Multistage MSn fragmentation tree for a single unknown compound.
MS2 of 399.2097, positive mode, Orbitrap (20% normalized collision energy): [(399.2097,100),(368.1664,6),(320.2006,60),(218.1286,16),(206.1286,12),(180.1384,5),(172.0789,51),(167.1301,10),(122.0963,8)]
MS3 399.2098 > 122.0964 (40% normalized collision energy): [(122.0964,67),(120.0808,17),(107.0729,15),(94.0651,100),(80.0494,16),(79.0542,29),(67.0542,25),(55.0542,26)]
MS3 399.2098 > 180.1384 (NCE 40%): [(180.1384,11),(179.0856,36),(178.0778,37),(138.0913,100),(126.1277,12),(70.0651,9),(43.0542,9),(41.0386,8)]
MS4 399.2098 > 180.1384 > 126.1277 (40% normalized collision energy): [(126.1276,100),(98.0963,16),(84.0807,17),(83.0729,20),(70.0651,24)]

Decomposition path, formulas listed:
C23H31N2O2S+ -(C15H19NO2S)-> C8H12N+
C23H31N2O2S+ -(C12H13NOS)-> C11H18NO+ -(C3H2O)-> C8H16N+
1. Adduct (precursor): [M+H]+
2. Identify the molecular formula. C23H30N2O2S
3. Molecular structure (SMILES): CN=S1(=O)CCCC2(CCCN2C(=O)CCCc2ccc3ccccc3c2)C1
